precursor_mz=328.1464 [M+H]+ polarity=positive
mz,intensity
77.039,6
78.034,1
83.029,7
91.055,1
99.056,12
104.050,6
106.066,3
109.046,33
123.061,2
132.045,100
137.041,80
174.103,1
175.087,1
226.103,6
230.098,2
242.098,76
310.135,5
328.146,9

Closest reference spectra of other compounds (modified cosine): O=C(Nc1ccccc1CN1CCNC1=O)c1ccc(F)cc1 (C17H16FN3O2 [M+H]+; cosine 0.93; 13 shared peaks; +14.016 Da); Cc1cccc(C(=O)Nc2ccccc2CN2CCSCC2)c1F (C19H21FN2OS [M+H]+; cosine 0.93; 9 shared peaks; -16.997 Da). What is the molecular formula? C18H18FN3O2. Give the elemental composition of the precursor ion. C18H19FN3O2+. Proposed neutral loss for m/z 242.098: C3H6N2O. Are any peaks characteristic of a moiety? 109.046 = fluorobenzyl; 77.039 = phenyl. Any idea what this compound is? 2-fluoro-5-methyl-N-{2-[(2-oxoimidazolidin-1-yl)methyl]phenyl}benzamide. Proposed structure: Cc1ccc(F)c(C(=O)Nc2ccccc2CN2CCNC2=O)c1. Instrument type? Bruker timsTOF Pro 2. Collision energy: stepped 20/40/60 eV. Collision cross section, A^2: 175.9.
